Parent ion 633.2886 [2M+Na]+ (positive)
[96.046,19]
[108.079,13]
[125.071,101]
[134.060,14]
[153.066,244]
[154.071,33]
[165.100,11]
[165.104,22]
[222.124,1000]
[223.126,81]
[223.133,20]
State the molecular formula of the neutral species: C14H19N5O3. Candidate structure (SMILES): Cc1nc(C2CCCN2Cc2cc(=O)n(C)c(=O)n2C)no1. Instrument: Bruker timsTOF Pro 2. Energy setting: 60 eV. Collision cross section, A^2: 237.8.
